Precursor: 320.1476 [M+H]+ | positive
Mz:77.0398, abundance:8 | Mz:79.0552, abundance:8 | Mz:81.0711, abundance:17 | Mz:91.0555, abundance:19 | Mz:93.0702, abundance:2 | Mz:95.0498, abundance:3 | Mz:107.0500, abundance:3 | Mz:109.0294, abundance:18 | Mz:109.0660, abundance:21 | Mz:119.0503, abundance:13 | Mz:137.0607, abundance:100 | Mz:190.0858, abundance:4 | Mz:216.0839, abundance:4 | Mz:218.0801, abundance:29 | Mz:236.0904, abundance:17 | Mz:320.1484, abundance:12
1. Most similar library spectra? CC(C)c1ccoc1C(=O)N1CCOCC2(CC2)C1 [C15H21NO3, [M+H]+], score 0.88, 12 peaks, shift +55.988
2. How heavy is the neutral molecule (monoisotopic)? 319.1395
3. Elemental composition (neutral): C15H20F3NO3
4. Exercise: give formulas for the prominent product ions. 236.0904 C10H13F3NO2+; 218.0801 C12H12NO3+; 81.0711 C6H9+
5. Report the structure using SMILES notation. CC(C)c1ccoc1C(=O)N(CC(F)(F)F)C1CCCOC1
6. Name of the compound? N-(oxan-3-yl)-3-(propan-2-yl)-N-(2,2,2-trifluoroethyl)furan-2-carboxamide
7. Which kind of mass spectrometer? Bruker timsTOF Pro 2
8. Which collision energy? 40 eV
9. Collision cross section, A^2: 165.9
